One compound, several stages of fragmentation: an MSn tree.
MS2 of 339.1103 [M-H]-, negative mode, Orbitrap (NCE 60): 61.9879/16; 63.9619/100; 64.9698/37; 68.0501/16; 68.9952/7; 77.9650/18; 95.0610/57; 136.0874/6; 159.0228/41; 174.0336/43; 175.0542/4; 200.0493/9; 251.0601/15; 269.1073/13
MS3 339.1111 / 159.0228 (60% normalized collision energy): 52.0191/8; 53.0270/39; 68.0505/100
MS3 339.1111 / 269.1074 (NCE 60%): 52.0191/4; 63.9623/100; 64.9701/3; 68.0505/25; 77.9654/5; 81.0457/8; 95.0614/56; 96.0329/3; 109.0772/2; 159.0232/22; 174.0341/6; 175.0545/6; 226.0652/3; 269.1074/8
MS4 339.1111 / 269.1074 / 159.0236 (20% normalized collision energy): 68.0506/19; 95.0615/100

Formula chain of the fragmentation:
C12H18F3N4O2S-, minus C7H11F3N2 gives C5H7N2O2S-
C12H18F3N4O2S-, minus CHF3 gives C11H17N4O2S-, minus C6H10N2 gives C5H7N2O2S-
1. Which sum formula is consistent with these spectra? C12H19F3N4O2S
2. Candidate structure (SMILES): Cc1cnn(C)c1S(=O)(=O)NC1CCN(CC(F)(F)F)CC1
